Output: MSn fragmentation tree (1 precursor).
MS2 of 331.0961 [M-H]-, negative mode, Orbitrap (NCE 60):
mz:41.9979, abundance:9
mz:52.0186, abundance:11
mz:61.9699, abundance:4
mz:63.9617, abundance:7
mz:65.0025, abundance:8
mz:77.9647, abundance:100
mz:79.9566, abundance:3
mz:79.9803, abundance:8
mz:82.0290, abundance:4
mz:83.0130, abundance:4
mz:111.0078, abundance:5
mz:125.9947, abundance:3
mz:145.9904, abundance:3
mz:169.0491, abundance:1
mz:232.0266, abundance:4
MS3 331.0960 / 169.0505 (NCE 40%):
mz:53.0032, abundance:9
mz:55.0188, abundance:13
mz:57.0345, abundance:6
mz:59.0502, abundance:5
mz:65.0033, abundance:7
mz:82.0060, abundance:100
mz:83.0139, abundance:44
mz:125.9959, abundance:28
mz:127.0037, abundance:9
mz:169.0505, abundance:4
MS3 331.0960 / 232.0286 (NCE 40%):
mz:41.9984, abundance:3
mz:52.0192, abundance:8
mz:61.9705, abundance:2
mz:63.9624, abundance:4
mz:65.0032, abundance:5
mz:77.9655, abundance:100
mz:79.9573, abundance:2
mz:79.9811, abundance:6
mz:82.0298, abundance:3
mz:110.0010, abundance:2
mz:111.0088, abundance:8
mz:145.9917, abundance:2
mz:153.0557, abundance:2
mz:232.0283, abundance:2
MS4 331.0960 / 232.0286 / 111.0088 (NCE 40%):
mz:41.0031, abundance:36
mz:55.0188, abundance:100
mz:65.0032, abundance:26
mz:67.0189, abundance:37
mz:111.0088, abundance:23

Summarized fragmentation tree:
C13H19N2O6S-, minus C5H9NO gives C8H10NO5S-, minus C3H7NO2S gives C5H3O3-
Assigned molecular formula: C13H20N2O6S. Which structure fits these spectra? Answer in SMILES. CCCCNC(=O)NS(=O)(=O)c1ccc(C(=O)OC(C)C)o1.
